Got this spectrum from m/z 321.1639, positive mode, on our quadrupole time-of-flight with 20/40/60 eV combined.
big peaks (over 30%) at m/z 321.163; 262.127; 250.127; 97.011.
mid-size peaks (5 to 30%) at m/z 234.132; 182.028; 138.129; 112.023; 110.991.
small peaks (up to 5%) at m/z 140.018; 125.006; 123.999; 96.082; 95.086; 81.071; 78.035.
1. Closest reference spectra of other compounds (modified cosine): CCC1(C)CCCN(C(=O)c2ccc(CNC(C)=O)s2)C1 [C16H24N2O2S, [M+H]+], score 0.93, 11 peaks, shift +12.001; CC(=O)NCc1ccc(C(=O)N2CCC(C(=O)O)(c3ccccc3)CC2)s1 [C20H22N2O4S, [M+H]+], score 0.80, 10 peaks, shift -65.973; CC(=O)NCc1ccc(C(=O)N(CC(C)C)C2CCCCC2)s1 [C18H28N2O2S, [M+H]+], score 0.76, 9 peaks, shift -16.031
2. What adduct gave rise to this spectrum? [M+H]+
3. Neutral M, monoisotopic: 320.1558
4. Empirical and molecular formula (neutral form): C17H24N2O2S
5. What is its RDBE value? 7
6. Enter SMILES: CC1CCN(C(=O)c2ccc(CNC(C)=O)s2)CC12CCC2
